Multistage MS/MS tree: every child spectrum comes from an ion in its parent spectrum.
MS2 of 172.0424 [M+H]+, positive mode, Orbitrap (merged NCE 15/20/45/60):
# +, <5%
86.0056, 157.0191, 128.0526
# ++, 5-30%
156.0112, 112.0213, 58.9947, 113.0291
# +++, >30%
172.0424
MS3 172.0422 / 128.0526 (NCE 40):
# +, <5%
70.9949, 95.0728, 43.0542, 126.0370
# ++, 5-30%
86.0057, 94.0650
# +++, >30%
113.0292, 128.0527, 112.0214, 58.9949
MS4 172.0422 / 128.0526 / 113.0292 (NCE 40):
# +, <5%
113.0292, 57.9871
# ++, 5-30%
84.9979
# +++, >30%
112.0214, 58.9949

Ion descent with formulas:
C7H10NO2S+, minus CO2 gives C6H10NS+, minus CH3 gives C5H7NS+
Formula	C7H9NO2S
Smiles	CC(C)c1ncc(C(=O)O)s1
